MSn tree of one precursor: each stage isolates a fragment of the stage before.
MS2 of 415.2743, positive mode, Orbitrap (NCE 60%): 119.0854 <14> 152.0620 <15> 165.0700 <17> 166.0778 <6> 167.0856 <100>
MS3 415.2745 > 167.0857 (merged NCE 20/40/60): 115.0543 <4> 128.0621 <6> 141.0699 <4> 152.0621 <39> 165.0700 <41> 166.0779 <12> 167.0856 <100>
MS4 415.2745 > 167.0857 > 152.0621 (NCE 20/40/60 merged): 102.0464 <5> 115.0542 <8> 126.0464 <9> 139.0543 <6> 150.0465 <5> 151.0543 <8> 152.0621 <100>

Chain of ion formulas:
C28H35N2O+ -(C15H24N2O)-> C13H11+ -(CH3)-> C12H8+
- By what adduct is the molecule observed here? [M+H]+
- Based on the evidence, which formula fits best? C28H34N2O
- What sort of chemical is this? Benzene and substituted derivatives / Diphenylmethanes
- Structural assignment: C(CN1CCN(CCCc2ccccc2)CC1)OC(c1ccccc1)c1ccccc1
